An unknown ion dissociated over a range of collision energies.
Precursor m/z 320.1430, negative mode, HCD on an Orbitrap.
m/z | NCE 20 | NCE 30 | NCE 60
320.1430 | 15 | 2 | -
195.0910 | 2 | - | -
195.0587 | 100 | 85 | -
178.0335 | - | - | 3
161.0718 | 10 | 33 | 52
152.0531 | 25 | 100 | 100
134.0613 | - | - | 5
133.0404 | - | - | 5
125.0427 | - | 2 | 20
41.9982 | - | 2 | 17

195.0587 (C9H11N2OS-) is most intense at low collision energy but is overtaken by 152.0531 (C8H10NS-) at high collision energy.
Identify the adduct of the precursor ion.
[M-H]-
Formula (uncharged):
C16H23N3O2S
Structural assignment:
NC(=O)c1c(NC(=O)NC2CCCCC2)sc2c1CCCC2
